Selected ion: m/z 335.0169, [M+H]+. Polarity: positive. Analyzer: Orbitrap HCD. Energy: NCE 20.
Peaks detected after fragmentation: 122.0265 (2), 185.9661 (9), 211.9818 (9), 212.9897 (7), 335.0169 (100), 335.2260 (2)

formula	C10H15BrN4O2S
precursor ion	C10H16BrN4O2S+
fragments	211.9818 C7H7BrN3+; 185.9661 C5H5BrN3+
smiles	CN(CC1CN(c2ncc(Br)cn2)C1)S(C)(=O)=O
